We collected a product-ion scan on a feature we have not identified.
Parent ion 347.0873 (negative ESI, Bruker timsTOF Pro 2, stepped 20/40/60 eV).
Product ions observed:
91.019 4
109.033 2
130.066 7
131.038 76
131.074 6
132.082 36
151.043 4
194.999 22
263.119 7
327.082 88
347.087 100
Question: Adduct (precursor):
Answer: [M-H]-
Question: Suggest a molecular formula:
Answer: C17H17FN2O3S
Question: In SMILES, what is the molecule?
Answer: CC(=O)Nc1cc(S(=O)(=O)Nc2ccc3c(c2)CCC3)ccc1F
